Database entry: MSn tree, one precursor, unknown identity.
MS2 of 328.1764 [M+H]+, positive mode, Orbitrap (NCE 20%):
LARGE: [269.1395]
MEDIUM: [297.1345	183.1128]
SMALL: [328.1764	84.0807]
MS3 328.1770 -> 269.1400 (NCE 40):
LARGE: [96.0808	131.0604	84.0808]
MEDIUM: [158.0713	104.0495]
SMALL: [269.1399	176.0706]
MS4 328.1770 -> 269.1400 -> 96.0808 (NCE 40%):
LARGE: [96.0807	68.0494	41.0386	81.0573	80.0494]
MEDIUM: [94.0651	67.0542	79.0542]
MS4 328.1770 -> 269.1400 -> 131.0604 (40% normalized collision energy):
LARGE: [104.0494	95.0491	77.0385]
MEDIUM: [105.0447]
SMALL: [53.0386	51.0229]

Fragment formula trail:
C17H22N5O2+ -(C2H5NO)-> C15H17N4O+ -(C9H7N3O)-> C6H10N+
C17H22N5O2+ -(C2H5NO)-> C15H17N4O+ -(C7H10N2O)-> C8H7N2+
1. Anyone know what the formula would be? C17H21N5O2
2. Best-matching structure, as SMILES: CNC(=O)C1CCCCN1C(=O)Cn1cnc(-c2ccccc2)n1
